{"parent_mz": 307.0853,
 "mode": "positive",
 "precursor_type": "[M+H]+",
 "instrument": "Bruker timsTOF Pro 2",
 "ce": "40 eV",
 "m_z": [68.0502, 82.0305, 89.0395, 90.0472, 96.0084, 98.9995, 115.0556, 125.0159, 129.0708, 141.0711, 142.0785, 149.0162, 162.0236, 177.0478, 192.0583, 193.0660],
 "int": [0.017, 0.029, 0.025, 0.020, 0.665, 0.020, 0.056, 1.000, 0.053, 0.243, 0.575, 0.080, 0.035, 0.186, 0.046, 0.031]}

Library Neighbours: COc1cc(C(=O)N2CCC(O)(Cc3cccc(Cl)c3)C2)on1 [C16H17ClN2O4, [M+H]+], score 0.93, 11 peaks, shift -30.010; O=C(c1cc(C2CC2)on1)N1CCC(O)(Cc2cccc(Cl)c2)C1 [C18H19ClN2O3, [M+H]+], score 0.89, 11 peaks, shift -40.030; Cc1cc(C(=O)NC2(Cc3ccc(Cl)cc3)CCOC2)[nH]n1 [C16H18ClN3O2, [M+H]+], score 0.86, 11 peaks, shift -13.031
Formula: C15H15ClN2O3
Fragments: 177.0478 C11H10Cl+, 149.0162 C9H6Cl+, 142.0785 C11H10+, 141.0711 C11H9+, 129.0708 C10H9+, 125.0159 C7H6Cl+, 115.0556 C9H7+, 96.0084 C4H2NO2+
Diagnostic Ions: 125.0159 = chlorobenzyl
Rdbe: 9
Smiles: O=C(c1ccon1)N1CCC(O)(Cc2cccc(Cl)c2)C1
